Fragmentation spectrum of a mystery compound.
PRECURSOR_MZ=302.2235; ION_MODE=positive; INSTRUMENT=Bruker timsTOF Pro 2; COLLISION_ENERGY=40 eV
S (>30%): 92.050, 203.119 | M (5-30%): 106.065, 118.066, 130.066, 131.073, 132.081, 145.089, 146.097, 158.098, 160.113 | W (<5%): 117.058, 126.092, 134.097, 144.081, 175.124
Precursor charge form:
[M+H]+
Computed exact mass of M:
301.2154
Any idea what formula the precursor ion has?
C18H28N3O+
Product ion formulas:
203.119 C12H15N2O+; 160.113 C11H14N+; 92.050 C6H6N+
Propose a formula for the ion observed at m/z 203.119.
C12H15N2O+
What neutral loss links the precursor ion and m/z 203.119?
C6H13N
What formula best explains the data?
C18H27N3O
How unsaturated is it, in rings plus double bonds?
7
Moieties:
urea, pyridine, piperidine
Enter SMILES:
CN(C(=O)N1CCC(Cc2cccnc2)CC1)C1CCCC1
